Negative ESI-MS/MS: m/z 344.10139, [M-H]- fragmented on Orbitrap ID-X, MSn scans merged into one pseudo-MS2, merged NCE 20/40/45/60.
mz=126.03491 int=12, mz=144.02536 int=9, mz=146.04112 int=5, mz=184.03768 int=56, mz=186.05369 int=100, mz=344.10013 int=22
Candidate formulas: C18H14F3N3O (-0.7 ppm), C13H20N3O6P (-0.9 ppm), C13H26ClFNO2PS (-2.2 ppm); 36 CHNOPSFCl formulas within 5 ppm. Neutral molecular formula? C18H14F3N3O. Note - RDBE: 12. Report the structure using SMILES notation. O=C(Cc1c[nH]c2ncccc12)N1CCc2c1cccc2C(F)(F)F.
